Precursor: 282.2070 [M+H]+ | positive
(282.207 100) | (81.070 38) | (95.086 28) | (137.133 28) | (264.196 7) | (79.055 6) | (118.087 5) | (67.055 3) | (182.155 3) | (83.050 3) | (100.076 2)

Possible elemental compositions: C16H27NO3 (+2.2 ppm), C11H28ClN5O (+5.3 ppm), C10H28N5O2P (+5.9 ppm), C14H24FN5 (-6.6 ppm), C9H24FN7O2 (+7.7 ppm); 8 CHNOPSFCl formulas within 10 ppm
Molecular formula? C16H27NO3
Which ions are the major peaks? 264.196 C16H26NO2+; 137.133 C10H17+; 118.087 C5H12NO2+; 95.086 C7H11+; 81.070 C6H9+; 79.055 C6H7+
What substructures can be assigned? amide; alcohol
Structure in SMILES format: O=C(NC1(CO)CCOC1)C1CCCC2CCCCC21
Instrument: Bruker timsTOF Pro 2
Energy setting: stepped 20/40/60 eV
CCS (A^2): 168.7
